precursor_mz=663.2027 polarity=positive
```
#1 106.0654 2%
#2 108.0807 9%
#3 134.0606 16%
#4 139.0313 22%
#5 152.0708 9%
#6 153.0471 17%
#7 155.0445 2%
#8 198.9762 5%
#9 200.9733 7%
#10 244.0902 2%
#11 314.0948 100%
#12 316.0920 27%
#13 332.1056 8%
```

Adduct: [2M+H]+
Formula: C18H18ClNO3
Precursor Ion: C36H37Cl2N2O6+
Fragments: 332.1056 C18H19ClNO3+, 314.0948 C18H17ClNO2+, 153.0471 C9H10Cl+, 152.0708 C8H10NO2+, 139.0313 C8H8Cl+, 134.0606 C8H8NO+, 108.0807 C7H10N+
Rdbe: 10
Smiles: c1c(C(=O)O)ccc(C)c1NC(=O)CCc1ccc(C)c(Cl)c1
Name: 3-[3-(3-chloro-4-methylphenyl)propanamido]-4-methylbenzoic acid
Instrument: Bruker timsTOF Pro 2
Collision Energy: 60 eV
Ccs: 240.8
